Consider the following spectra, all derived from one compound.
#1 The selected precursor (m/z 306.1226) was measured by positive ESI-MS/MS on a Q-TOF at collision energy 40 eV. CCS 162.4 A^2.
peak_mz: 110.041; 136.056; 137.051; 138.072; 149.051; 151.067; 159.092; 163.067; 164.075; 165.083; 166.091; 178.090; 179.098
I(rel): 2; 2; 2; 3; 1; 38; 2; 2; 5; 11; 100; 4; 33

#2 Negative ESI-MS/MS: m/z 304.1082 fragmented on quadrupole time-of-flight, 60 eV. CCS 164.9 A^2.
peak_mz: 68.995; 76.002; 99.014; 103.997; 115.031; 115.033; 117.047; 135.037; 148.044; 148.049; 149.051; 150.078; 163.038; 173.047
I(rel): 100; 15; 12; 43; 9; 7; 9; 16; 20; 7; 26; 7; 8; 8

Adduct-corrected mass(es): 305.1153 from 306.1226 as [M+H]+, 305.1155 from 304.1082 as [M-H]-.
FORMULA	C13H15F4N3O
FRAGMENTS	from the [M+H]+ precursor, 179.098 C10H12FN2+; 166.091 C9H11FN2+; 165.083 C9H10FN2+; 164.075 C9H9FN2+; 151.067 C5H9F2N2O+
SMILES	C(NC(=O)CN1CCN(C)c2cc(F)ccc21)C(F)(F)F
NAME	2-(6-fluoro-4-methyl-1,2,3,4-tetrahydroquinoxalin-1-yl)-N-(2,2,2-trifluoroethyl)acetamide
